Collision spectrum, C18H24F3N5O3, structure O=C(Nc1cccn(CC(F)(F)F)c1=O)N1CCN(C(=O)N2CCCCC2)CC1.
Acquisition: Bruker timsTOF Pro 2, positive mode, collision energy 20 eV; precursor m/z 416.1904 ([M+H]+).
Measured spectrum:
30-100%	198.1608
5-30%	416.1910 219.0378 112.0762
0-5%	287.1114 224.1399
Ion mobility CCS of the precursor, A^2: 187.4
